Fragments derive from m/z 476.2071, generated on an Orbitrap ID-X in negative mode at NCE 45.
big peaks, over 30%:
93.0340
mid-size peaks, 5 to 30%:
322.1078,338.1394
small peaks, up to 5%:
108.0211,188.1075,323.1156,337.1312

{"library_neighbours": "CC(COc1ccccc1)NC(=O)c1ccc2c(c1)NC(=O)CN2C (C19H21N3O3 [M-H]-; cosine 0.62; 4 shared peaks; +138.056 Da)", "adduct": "[M-H]-", "neutral_mass": "477.2151", "candidate_formulas": "C28H31NO6 (-1.6 ppm), C17H33F2N3O10 (+2.0 ppm), C22H36ClNO8 (+3.0 ppm), C21H31N7O4S (-3.0 ppm), C29H35NOS2 (-3.4 ppm); 96 CHNOPSFCl formulas within 5 ppm", "formula": "C28H31NO6", "precursor_ion": "C28H30NO6-", "fragments": "338.1394 C20H20NO4-; 337.1312 C20H19NO4-; 323.1156 C19H17NO4-; 322.1078 C19H16NO4-; 93.0340 C6H5O-", "smiles": "COc1ccc(C2C(C(=O)OCCOc3ccccc3)=C(C)NC3=C2C(=O)CC(C)(C)C3)cc1O"}
